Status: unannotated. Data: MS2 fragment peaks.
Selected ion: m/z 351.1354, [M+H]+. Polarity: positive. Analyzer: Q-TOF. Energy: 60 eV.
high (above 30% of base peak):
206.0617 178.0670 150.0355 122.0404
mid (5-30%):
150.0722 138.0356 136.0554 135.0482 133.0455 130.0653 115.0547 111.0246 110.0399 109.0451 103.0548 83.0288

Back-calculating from [M+H]+, 351.1354 - 1.0073 yields a neutral mass of 350.1281 Da.
Of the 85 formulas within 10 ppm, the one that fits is C17H19FN2O5 (+0.9 ppm, RDBE 9).
Peak-by-peak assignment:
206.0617 C11H9FNO2+, loss of C6H11NO3
178.0670 C10H9FNO+, loss of C7H11NO4
150.0355 C8H5FNO+, loss of C9H15NO4
135.0482 C8H6FN+, loss of C9H14NO5
130.0653 C9H8N+, loss of C8H12FNO5
122.0404 C7H5FN+, loss of C10H15NO5
109.0451 C7H6F+, loss of C10H14N2O5; fluorobenzyl
Possible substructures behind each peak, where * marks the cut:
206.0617 *C(=O)c1cc(N2CCCC2=O)ccc1F
178.0670 *c1cc(N2CCCC2=O)ccc1F
Compound: Fc1ccc(N2CCCC2=O)cc1C(=O)N1CCOC(CC(=O)O)C1; Formula: C17H19FN2O5
